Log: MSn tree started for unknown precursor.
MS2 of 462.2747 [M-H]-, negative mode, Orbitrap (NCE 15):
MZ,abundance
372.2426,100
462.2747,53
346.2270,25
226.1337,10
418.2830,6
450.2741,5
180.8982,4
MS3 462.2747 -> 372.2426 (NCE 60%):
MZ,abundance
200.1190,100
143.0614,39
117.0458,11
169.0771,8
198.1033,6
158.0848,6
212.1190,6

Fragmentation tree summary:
C28H36N3O3- -(C3H6O3)-> C25H30N3-
{"formula": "C28H37N3O3", "class": "Benzimidazoles", "smiles": "C(=O)(O)C(C)(C)c1ccc(CCN2CCC(c3nc4ccccc4n3CCOCC)CC2)cc1", "name": "Bilastine"}
